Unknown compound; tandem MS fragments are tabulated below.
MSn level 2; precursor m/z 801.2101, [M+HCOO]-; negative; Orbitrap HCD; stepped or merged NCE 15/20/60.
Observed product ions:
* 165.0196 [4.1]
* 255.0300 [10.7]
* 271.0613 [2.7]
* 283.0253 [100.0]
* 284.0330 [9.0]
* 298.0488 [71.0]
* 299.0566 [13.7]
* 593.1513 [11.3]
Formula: C33H40O20
Name: Complanatoside b
Smiles: COc1cc(O)c2c(=O)c(OC3OC(CO)C(O)C(O)C3OC3OCC(O)(CO)C3O)c(-c3ccc(OC4OC(CO)C(O)C(O)C4O)cc3)oc2c1
Reported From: Astragalus complanatus
